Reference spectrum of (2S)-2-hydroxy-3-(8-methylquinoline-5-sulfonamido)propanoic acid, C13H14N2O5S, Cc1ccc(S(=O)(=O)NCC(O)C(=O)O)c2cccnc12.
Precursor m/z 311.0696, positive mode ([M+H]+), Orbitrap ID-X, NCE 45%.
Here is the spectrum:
| m/z | rel. int. | ion |
|---|---|---|
| 142.0650 | 32 | C10H8N+ |
| 143.0727 | 999 | C10H9N+ |
| 144.0806 | 40 | C10H10N+ |
| 146.0598 | 49 |  |
| 160.0754 | 41 |  |
| 208.0425 | 99 | C10H10NO2S+ |
| 235.0534 | 100 | C11H11N2O2S+ |
| 265.0638 | 323 | C12H13N2O3S+ |
